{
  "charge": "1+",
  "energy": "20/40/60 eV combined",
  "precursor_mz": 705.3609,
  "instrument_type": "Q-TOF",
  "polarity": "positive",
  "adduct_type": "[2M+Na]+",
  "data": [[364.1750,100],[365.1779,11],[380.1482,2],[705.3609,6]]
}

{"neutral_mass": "341.1852", "formula": "C18H23N5O2"}
